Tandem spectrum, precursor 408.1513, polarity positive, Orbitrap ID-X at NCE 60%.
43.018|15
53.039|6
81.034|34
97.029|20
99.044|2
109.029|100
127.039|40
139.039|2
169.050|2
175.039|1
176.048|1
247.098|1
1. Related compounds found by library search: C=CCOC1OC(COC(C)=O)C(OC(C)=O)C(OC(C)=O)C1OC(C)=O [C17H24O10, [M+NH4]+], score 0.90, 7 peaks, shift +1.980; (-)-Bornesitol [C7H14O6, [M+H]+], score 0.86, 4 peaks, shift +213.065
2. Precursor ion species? [M+NH4]+
3. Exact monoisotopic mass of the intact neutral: 390.1162
4. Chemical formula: C16H22O11
5. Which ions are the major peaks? 127.039 C6H7O3+, 109.029 C6H5O2+, 97.029 C5H5O2+, 81.034 C5H5O+, 53.039 C4H5+, 43.018 C2H3O+
6. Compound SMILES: CC(=O)OCC1OC(OC(C)=O)C(OC(C)=O)C(OC(C)=O)C1OC(C)=O
7. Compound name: beta-D-Glucose pentaacetate
8. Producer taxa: Wendlandia tinctoria
